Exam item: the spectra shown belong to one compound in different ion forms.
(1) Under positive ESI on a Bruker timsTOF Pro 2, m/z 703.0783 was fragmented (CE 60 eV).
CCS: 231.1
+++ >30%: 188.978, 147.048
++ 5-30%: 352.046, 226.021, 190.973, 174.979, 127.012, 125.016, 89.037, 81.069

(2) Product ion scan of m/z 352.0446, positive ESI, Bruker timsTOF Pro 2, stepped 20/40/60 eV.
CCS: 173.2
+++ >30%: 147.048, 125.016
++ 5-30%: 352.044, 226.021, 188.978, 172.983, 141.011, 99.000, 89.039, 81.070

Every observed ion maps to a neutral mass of 351.0355 from 703.0783 as [2M+H]+; 351.0373 from 352.0446 as [M+H]+.
Question: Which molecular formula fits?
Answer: C13H18ClNO4S2
Question: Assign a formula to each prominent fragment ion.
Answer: from the [M+H]+ precursor, 226.021 C6H12NO4S2+; 188.978 C7H6ClO2S+; 147.048 C6H11O2S+; 125.016 C7H6Cl+; 81.070 C6H9+
Question: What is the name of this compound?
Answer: 2-chloro-N-[(1,1-dioxo-1lambda6-thian-3-yl)methyl]-4-methylbenzene-1-sulfonamide
Question: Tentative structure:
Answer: Cc1ccc(S(=O)(=O)NCC2CCCS(=O)(=O)C2)c(Cl)c1
